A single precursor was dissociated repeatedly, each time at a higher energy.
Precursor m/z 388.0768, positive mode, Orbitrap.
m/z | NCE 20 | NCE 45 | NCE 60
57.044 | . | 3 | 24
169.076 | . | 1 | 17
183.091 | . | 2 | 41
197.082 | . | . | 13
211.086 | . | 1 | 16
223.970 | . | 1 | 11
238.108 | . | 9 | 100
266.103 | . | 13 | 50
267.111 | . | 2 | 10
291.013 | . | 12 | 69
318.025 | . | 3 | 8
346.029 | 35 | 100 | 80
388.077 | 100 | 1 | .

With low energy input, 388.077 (C17H19BrN5O+) is the prominent product ion; with high energy input, 238.108 (C13H12N5+) is.
{"adduct": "[M+H]+", "formula": "C17H18BrN5O", "smiles": "Cc1nc(-c2cn3c(n2)-c2ccc(Br)cc2OCC3)n(C(C)C)n1"}
